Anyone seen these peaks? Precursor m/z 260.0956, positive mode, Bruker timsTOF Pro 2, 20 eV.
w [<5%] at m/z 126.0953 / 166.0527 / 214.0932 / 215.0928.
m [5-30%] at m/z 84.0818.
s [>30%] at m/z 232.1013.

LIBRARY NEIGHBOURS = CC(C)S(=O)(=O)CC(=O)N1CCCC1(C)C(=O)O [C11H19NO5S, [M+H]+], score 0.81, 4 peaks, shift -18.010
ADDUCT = [M+H-H2O]+
FORMULA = C11H19NO5S
FRAGMENTS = 232.1013 C10H18NO3S+; 166.0527 C5H12NO3S+; 84.0818 C5H10N+
NEUTRAL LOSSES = CO (carbon monoxide) to 232.1013
SMILES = CC(C)S(=O)(=O)CC(=O)NC1(C(=O)O)CCCC1
